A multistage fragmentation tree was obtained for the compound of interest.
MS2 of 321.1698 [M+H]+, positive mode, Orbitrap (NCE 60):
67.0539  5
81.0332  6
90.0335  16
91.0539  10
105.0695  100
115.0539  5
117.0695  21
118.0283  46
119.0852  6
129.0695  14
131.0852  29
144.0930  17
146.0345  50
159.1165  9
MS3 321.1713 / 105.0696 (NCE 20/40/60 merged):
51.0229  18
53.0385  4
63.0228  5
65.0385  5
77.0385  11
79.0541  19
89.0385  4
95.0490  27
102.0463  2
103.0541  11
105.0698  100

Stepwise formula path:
C19H21N4O+, minus C11H12N4O gives C8H9+
Q: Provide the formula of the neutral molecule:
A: C19H20N4O
Q: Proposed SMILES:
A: Cc1ccccc1C1CCN(C(=O)c2ccc3n[nH]nc3c2)CC1
